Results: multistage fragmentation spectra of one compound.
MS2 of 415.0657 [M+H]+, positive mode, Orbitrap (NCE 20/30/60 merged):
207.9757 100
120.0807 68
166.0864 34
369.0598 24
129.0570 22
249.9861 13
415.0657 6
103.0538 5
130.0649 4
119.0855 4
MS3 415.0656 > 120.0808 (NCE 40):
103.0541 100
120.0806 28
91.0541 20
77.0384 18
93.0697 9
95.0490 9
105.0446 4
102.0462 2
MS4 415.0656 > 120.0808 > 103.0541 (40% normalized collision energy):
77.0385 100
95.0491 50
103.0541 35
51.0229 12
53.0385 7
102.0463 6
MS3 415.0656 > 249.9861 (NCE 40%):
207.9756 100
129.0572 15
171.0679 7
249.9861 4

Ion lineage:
C20H20BrN2O3+ -(C12H10BrNO3)-> C8H10N+ -(H3N)-> C8H7+
C20H20BrN2O3+ -(C9H11NO2)-> C11H9BrNO+
What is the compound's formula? C20H19BrN2O3. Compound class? Carboxylic acids and derivatives / Amino acids, peptides, and analogues. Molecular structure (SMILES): C(Cn1ccc2c(Br)cccc21)C(=O)NC(Cc1ccccc1)C(=O)O.
